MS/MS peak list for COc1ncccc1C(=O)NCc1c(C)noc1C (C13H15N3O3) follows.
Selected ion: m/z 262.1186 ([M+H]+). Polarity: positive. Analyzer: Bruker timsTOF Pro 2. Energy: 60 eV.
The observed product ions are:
Dominant (30-100%): m/z 78.0342
Intermediate (5-30%): m/z 68.0500, 80.0497, 93.0220, 106.0290, 108.0450, 136.0400
Collision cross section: 160.7
